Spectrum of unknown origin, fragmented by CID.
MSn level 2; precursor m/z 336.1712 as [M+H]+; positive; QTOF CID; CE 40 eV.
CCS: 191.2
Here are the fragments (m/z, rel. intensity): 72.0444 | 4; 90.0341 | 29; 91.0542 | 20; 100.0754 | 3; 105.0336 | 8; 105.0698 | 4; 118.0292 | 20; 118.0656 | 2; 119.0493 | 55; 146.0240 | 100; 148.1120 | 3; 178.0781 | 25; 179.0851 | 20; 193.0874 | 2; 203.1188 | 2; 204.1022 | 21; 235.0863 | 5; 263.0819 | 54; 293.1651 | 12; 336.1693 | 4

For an [M+H]+ ion, the uncharged species has mass 336.1712 - 1.0073 = 335.1639 Da.
The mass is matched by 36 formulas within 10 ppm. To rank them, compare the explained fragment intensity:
C20H21N3O2 +1.6 ppm, 100%
C18H26NO3P -3.3 ppm, 94%
C19H26ClNO2 -3.8 ppm, 87%
C15H22ClN7 +4.2 ppm, 83%
C17H22FN3O3 -1.8 ppm, 80%
Chosen: C20H21N3O2. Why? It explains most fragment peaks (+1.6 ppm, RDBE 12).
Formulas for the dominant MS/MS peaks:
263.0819 C16H11N2O2+, loss of diethylamine (C4H11N)
235.0863 C15H11N2O+, loss of C5H11NO
105.0336 C7H5O+, loss of C13H17N3O; benzoyl
91.0542 C7H7+, loss of C13H15N3O2
72.0444 C3H6NO+, loss of C17H16N2O
Here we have N,N-diethyl-4-[5-(2-methylphenyl)-1,3,4-oxadiazol-2-yl]benzamide, C20H21N3O2, whose SMILES is CCN(CC)C(=O)c1ccc(-c2nnc(-c3ccccc3C)o2)cc1.
